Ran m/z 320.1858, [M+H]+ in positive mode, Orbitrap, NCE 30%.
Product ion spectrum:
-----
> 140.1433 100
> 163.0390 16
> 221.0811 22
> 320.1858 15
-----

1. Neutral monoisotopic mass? 319.1784
2. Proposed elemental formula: C18H25NO4
3. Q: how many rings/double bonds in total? 7
4. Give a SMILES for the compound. CC1CCN(CC(C)OC(=O)c2ccc3c(c2)OCCO3)CC1
5. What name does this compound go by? 1-(4-methylpiperidin-1-yl)propan-2-yl 2,3-dihydro-1,4-benzodioxine-6-carboxylate
